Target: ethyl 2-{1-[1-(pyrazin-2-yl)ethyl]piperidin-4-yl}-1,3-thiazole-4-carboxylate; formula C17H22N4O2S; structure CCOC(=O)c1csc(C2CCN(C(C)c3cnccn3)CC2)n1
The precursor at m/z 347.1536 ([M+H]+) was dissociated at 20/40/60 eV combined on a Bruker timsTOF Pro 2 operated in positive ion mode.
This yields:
> 82.066,6
> 107.061,19
> 110.097,8
> 167.064,6
> 182.027,7
> 195.059,19
> 196.047,9
> 221.075,11
> 239.085,20
> 241.101,8
> 267.117,37
> 347.155,100
CCS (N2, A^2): 179.7
